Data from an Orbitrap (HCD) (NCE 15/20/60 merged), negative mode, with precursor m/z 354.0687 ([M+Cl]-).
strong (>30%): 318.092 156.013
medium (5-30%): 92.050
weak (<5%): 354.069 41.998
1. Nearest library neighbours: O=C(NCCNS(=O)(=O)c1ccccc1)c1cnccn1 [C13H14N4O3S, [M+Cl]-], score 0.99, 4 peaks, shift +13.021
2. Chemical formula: C15H17N3O3S
3. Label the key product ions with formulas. 318.092 C15H16N3O3S-, 156.013 C6H6NO2S-, 92.050 C6H6N-
4. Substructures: amide, sulfonamide, benzene ring, pyridine
5. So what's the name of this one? N-(2-Benzenesulfonylamino-ethyl)-6-methyl-nicotinamide
6. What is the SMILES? c1ccccc1S(=O)(=O)NCCNC(=O)c1ccc(C)nc1
